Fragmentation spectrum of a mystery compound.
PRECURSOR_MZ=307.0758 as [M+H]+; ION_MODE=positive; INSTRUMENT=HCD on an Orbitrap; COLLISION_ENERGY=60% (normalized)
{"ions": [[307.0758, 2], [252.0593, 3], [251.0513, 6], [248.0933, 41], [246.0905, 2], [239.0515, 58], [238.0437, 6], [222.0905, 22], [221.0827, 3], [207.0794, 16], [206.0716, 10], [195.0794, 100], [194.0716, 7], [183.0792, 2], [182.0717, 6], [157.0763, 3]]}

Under [M+H]+, neutral M equals 307.0758 - 1.0073 = 306.0685 Da.
With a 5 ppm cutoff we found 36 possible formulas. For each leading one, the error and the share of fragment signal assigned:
C14H12ClFN4O +0.5 ppm, 80%
C15H10N6S -0.8 ppm, 100%
C9H9F3N6O3 -1.0 ppm, 76%
C13H12FN4O2P +1.1 ppm, 85%
C12H11FN6OS -4.5 ppm, 76%
Highest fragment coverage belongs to C15H10N6S, which deviates by -0.8 ppm and has RDBE 14.
Key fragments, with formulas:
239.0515 C13H9N3S+, loss of C2H2N3
238.0437 C13H8N3S+, loss of C2H3N3
207.0794 C13H9N3+, loss of C2H2N3S
206.0716 C13H8N3+, loss of C2H3N3S
194.0716 C12H8N3+, loss of C3H3N3S
Q: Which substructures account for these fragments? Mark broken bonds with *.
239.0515 *Sc1cc(C)c(C#N)c2nc3ccccc3n12
238.0437 *Sc1cc(C)c(C#N)c2nc3ccccc3n12
207.0794 *c1cc(C)c(C#N)c2nc3ccccc3n12
206.0716 *c1cc(C)c(C#N)c2nc3ccccc3n12
Confirmed: c12ccccc1n1c(Sc3ncn[nH]3)cc(C)c(C#N)c1n2 (C15H10N6S).
